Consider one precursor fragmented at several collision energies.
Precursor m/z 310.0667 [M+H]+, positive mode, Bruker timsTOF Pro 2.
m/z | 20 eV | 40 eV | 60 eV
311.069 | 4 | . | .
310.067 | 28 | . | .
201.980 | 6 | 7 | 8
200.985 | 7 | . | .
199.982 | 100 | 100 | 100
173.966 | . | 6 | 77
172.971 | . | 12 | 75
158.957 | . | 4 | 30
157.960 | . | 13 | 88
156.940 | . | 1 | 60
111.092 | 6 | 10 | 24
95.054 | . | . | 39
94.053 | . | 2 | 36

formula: C12H16BrN5
smiles: CC(C)c1nccn1CCNc1ncc(Br)cn1
